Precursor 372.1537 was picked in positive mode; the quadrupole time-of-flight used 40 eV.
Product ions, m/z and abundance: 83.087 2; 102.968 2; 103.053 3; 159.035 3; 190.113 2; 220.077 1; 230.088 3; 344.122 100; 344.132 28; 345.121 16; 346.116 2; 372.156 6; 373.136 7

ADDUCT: [M+Na]+
FORMULA: C18H19N7O
SMILES: Cc1nc(C(=O)N2Cc3ccccc3C3(CCC3)C2)nn1-c1nnc[nH]1
